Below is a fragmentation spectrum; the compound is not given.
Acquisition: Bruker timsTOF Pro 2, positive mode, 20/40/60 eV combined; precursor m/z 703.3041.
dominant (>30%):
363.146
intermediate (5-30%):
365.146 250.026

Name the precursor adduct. [2M+Na]+. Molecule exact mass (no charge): 340.1569. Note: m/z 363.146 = C15H24N4NaO3S+. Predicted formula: C15H24N4O3S. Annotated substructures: amide, sulfone. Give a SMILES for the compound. C1CCCC(NC(=O)CS(=O)(=O)c2nnc(C3CC3)n2C)C1C. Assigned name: 2-[(5-cyclopropyl-4-methyl-4H-1,2,4-triazol-3-yl)sulfonyl]-N-(2-methylcyclohexyl)acetamide.
